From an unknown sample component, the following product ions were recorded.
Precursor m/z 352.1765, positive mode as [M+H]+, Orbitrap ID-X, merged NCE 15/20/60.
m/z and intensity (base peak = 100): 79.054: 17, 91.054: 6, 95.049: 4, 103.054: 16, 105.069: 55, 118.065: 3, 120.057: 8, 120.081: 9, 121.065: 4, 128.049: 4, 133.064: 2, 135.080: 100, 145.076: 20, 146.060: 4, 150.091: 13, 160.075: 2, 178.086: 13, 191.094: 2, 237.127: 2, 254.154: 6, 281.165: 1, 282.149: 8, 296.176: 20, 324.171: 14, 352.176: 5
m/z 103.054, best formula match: C8H7+. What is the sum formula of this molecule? C19H21N5O2. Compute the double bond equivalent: 12. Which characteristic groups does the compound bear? amide; methoxy; benzene ring. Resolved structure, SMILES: COc1ccc(CCNC(=O)C(Cc2ccccc2)n2cnnn2)cc1.
